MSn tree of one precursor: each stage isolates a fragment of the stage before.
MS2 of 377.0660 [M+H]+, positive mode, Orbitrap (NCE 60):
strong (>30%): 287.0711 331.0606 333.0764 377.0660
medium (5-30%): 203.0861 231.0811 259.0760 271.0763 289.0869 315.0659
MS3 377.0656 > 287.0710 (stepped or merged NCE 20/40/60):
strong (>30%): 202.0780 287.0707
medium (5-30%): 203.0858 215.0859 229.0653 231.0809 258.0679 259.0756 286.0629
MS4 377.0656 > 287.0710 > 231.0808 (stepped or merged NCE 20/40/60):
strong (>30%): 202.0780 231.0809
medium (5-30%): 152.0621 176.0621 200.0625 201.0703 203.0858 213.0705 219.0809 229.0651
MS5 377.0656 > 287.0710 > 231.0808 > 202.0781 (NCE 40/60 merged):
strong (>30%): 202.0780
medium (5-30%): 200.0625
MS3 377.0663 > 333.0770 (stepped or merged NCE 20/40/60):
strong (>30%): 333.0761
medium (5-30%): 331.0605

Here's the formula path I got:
C21H13O7+ -(C2H2O4)-> C19H11O3+ -(C2O2)-> C17H11O+ -(CHO)-> C16H10+
C21H13O7+ -(CO2)-> C20H13O5+
formula	C21H12O7
class	1-benzopyrans
name	5-Carboxyfluorescein
smiles	O=C(O)c1ccc2c(c1)C(=O)OC21c2ccc(O)cc2Oc2cc(O)ccc21
